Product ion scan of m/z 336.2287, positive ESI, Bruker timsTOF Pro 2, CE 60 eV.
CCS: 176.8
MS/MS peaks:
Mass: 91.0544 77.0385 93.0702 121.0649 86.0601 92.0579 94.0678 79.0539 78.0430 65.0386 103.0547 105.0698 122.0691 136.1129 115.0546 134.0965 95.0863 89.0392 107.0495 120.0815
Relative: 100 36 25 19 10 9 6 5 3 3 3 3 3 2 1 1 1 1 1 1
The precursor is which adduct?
[M+H]+
Fragment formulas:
121.0649 C8H9O+, 93.0702 C7H9+, 91.0544 C7H7+, 86.0601 C4H8NO+, 77.0385 C6H5+
Suggest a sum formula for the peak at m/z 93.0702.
C7H9+
What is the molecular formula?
C18H29N3O3
Which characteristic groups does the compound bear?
amide; urea; benzene ring
Compound:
N,N-dimethyl-2-[3-({[(2-methylpentan-3-yl)carbamoyl]amino}methyl)phenoxy]acetamide
Putative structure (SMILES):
c1ccc(CNC(=O)NC(CC)C(C)C)cc1OCC(=O)N(C)C
